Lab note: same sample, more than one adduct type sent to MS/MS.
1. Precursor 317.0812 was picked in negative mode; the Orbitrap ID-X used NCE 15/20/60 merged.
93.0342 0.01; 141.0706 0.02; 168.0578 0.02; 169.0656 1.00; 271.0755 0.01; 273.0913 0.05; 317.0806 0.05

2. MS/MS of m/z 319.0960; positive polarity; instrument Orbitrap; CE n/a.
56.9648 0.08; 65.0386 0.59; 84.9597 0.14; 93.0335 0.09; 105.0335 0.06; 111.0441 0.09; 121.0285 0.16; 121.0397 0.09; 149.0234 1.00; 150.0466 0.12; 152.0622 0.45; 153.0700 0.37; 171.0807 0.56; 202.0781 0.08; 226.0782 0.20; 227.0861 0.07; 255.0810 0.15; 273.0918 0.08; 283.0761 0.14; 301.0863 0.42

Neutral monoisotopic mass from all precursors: 318.0885 from 317.0812 as [M-H]-, 318.0887 from 319.0960 as [M+H]+.
1. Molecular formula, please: C20H14O4
2. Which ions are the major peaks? from the [M+H]+ precursor, 301.0863 C20H13O3+, 171.0807 C12H11O+, 152.0622 C12H8+, 149.0234 C8H5O3+, 65.0386 C5H5+
3. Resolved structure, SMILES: O=C(O)c1ccccc1C(=O)c1ccc(O)c(-c2ccccc2)c1
4. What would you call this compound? Fendizoic acid
